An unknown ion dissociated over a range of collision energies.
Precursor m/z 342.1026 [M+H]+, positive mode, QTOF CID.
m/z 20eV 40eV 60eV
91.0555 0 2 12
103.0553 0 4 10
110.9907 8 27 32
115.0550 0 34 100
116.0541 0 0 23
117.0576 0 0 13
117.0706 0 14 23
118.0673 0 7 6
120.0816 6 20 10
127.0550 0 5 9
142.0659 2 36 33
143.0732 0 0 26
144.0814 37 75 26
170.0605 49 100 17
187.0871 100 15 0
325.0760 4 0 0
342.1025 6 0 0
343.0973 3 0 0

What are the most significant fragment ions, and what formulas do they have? 120.0816 C8H10N+, 117.0576 C8H7N+, 110.9907 C5H3OS+, 91.0555 C7H7+
State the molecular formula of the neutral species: C16H15N5O2S
Best-matching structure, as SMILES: CC(NC(=O)c1ccsc1)c1ccc(-n2cc(C(N)=O)nn2)cc1
Structure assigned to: 1-(4-{1-[(thiophen-3-yl)formamido]ethyl}phenyl)-1H-1,2,3-triazole-4-carboxamide
